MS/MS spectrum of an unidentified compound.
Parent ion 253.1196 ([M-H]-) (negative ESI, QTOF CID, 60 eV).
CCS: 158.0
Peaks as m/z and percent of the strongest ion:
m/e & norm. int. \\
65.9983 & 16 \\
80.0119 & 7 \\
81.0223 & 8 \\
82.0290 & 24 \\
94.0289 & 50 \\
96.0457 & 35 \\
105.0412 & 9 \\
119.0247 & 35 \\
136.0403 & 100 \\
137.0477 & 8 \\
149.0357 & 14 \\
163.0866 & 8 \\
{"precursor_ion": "C12H17N2O4-", "fragments": "136.0403 C7H6NO2-; 119.0247 C6H3N2O-; 96.0457 C5H6NO-; 94.0289 C5H4NO-; 82.0290 C4H4NO-", "formula": "C12H18N2O4", "groups": "carboxylic acid, amide", "smiles": "CCC(C)N(CC(=O)O)C(=O)c1c(C)noc1C"}
